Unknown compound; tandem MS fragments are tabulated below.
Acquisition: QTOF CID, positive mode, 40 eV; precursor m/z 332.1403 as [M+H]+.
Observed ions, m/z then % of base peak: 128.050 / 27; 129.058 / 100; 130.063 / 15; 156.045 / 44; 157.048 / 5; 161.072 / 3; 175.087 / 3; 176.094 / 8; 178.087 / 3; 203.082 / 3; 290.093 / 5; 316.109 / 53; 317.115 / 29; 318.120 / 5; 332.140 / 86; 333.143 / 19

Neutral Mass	331.1321
Precursor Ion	C20H18N3O2+
Fragments	316.109 C19H14N3O2+; 156.045 C10H6NO+; 129.058 C9H7N+
Formula	C20H17N3O2
Groups	amide; benzene ring; pyridine
Smiles	C(C)(C)c1nc2cc(NC(=O)c3cccc4ncccc34)ccc2o1
